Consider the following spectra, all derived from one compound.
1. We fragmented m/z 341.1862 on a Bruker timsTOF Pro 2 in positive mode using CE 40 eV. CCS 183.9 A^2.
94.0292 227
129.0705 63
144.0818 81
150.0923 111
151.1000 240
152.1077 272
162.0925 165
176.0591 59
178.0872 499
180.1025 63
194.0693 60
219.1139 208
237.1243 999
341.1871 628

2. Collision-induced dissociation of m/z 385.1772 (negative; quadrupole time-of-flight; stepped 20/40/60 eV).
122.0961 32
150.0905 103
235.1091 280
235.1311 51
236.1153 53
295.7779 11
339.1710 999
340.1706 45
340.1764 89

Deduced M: 340.1789 from 341.1862 as [M+H]+; 340.1790 from 385.1772 as [M+HCOO]-.
Question: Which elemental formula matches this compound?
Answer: C20H24N2O3
Question: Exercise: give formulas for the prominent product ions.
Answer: from the [M+H]+ precursor, 237.1243 C12H17N2O3+; 178.0872 C10H12NO2+; 152.1077 C9H14NO+; 151.1000 C9H13NO+; 94.0292 C5H4NO+
Question: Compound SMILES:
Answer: C(C)(C)Cc1cc(C(=O)N2CC(O)CC2c2ccccc2)cc(O)n1
